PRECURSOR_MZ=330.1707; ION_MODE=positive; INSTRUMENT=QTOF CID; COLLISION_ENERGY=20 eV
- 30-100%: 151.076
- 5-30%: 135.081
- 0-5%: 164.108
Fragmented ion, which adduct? [M+H]+. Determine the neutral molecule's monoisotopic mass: 329.1627. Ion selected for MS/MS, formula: C19H24NO4+. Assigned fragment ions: 151.076 C9H11O2+; 135.081 C9H11O+. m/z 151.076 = C9H11O2+. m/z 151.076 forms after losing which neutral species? C10H13NO2. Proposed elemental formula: C19H23NO4. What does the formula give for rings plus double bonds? 9. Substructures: amide; methoxy; benzene ring. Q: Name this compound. N-[(3,4-dimethoxyphenyl)methyl]-2-phenoxybutanamide. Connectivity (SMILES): c1cccc(OC(CC)C(=O)NCc2ccc(OC)c(OC)c2)c1.
